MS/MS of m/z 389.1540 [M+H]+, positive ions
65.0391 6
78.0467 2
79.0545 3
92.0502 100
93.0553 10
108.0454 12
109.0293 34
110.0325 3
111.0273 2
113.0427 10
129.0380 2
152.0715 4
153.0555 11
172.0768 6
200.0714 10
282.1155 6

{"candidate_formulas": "C17H23ClF2N4O2 (-2.7 ppm), C20H24N2O4S (+2.7 ppm), C15H22ClF5N4 (+3.6 ppm), C14H27Cl2FN4O3 (+5.9 ppm), C16H26ClN4O3P (+9.3 ppm); 121 CHNOPSFCl formulas within 10 ppm", "formula": "C20H24N2O4S", "smiles": "Cc1cocc1C(=O)N1CCOC2(CCS(=O)(=Nc3ccccc3)CC2)C1", "name": "4-(4-methylfuran-3-carbonyl)-9-(phenylimino)-1-oxa-9lambda6-thia-4-azaspiro[5.5]undecan-9-one", "instrument": "Bruker timsTOF Pro 2", "collision_energy": "40 eV", "ccs": "191.9"}
